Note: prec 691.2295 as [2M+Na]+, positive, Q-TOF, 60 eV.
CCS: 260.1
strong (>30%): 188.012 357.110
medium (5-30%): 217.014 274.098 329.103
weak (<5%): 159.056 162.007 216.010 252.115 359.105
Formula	C16H19ClN4O2
Groups	amide, benzene ring, aryl chloride
Smiles	CCCC1(NC(=O)c2cn(-c3ccccc3Cl)nn2)CCOC1
